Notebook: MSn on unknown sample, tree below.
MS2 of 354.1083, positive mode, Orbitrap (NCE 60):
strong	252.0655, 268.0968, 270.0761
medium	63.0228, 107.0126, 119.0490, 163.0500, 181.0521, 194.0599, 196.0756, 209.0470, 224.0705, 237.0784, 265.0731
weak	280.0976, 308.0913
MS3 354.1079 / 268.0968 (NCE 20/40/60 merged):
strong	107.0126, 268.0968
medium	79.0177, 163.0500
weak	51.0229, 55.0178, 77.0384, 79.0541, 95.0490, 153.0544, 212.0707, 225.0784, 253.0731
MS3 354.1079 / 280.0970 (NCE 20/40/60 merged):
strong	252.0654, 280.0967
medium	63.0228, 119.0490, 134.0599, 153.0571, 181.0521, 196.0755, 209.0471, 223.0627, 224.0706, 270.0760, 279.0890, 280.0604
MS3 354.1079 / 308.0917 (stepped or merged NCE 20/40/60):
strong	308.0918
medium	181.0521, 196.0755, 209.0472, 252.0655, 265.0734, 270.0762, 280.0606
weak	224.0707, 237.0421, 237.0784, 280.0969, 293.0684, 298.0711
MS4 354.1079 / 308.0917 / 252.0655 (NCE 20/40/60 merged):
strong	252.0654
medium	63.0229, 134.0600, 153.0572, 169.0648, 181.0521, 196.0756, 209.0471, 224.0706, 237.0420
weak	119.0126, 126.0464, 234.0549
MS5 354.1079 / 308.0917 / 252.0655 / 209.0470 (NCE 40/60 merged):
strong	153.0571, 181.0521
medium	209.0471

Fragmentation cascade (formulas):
C18H16N3O5+, minus H2N2O gives C18H14NO4+, minus C3H4O gives C15H10NO3+, minus C2H3O gives C13H7NO2+
Fragmented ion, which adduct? [M+H]+
Which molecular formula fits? C18H15N3O5
Give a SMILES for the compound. C(=O)(O)c1nnn(-c2ccc3c(c2)OCCO3)c1-c1cccc(OC)c1
Which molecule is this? 1-(2,3-dihydro-1,4-benzodioxin-6-yl)-5-(3-methoxyphenyl)-1H-1,2,3-triazole-4-carboxylic acid
